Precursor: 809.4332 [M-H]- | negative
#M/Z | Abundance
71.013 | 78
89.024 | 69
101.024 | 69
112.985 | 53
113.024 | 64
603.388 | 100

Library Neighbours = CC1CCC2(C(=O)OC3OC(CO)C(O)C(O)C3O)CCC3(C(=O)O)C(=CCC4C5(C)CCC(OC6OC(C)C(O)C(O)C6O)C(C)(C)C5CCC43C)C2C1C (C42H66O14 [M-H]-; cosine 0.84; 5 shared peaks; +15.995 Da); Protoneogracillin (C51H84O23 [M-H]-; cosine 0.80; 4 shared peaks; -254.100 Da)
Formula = C42H66O15
Precursor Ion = C42H65O15-
Fragments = 603.388 C35H55O8-, 113.024 C5H5O3-, 101.024 C4H5O3-, 89.024 C3H5O3-, 71.013 C3H3O2-
Diagnostic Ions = 113.024 = hexuronic-acid or hexose ring fragment
Class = Lipids and lipid-like molecules > Prenol lipids > Terpene glycosides
Smiles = CC1CCC2(C(=O)OC3OC(CO)C(O)C(O)C3O)CCC3(C(=O)O)C(=CCC4C5(C)CCC(OC6OC(CO)C(O)C(O)C6O)C(C)(C)C5CCC43C)C2C1C
Instrument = Orbitrap ID-X
Collision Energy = 30% (normalized)
